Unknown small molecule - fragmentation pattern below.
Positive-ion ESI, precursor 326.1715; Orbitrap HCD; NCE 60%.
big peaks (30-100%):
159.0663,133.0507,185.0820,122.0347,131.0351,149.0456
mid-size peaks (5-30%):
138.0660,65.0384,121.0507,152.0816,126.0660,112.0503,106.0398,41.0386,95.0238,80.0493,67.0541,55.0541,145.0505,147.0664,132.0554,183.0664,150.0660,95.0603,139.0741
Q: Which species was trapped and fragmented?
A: [M+H]+
Q: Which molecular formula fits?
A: C16H19N7O
Q: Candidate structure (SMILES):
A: Cn1nc(C2CCN(c3nccc(C#N)n3)CC2)n(C2CC2)c1=O
